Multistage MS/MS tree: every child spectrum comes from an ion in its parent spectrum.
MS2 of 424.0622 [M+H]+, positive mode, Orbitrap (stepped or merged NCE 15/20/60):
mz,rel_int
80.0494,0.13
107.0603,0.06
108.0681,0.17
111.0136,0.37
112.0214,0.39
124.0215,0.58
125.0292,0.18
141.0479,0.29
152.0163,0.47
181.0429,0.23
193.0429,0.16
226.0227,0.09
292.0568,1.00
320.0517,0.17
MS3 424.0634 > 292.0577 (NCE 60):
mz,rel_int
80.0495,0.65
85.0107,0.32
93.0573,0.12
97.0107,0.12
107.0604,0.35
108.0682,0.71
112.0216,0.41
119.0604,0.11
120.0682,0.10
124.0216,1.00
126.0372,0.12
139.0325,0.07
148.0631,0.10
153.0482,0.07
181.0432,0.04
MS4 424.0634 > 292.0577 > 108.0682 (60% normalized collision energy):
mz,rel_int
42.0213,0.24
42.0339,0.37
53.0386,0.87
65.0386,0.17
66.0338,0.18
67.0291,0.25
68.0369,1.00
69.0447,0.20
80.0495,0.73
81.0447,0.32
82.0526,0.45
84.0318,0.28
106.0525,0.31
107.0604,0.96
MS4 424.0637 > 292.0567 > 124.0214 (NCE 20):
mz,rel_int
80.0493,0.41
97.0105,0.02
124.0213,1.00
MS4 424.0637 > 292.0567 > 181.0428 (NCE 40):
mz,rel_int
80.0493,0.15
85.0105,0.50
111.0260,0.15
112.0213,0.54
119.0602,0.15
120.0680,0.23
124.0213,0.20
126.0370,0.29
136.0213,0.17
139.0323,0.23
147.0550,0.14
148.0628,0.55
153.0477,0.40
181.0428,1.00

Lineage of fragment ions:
C17H18N3O6S2+ -(C4H4O5)-> C13H14N3OS2+
Q: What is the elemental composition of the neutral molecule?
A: C17H17N3O6S2
Q: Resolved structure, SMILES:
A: CC(=O)OCC1=C(C(=O)O)N2C(=O)C(NC(=O)CSc3ccncc3)C2SC1
Q: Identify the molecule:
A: cephapirin
